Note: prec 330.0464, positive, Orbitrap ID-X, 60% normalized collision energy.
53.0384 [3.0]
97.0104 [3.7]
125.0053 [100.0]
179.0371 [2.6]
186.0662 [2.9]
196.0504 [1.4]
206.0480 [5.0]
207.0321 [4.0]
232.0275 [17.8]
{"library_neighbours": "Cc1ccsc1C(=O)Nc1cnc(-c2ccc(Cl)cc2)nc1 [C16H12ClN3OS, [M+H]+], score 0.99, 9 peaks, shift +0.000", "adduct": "[M+H]+", "formula": "C16H12ClN3OS", "smiles": "Cc1ccc(C(=O)Nc2cnc(-c3cccc(Cl)c3)nc2)s1"}
